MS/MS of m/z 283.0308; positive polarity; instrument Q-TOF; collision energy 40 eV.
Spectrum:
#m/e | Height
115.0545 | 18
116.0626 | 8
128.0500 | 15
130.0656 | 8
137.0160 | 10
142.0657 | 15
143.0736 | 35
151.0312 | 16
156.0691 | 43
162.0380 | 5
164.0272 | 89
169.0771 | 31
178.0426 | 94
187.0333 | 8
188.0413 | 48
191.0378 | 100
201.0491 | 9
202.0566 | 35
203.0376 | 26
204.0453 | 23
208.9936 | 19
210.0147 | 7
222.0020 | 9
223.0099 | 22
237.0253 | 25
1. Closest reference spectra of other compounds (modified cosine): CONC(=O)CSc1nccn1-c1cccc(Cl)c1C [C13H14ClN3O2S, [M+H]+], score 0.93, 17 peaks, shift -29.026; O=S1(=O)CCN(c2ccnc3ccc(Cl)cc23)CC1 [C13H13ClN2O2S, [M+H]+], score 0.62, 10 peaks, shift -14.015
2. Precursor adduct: [M+H]+
3. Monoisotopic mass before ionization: 282.0230
4. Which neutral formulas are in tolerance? C6H10ClF3N2O5 (+1.7 ppm), C12H11ClN2O2S (+1.9 ppm), C9H9ClF2N2O4 (+5.8 ppm), C8H11ClN2O7 (-6.9 ppm), C15H7FN2OS (-9.9 ppm); 59 CHNOPSFCl formulas within 10 ppm
5. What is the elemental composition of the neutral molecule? C12H11ClN2O2S
6. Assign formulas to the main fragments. 191.0378 C10H8ClN2+, 188.0413 C10H8N2S+, 156.0691 C10H8N2+
7. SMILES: Cc1c(Cl)cccc1-n1ccnc1SCC(=O)O
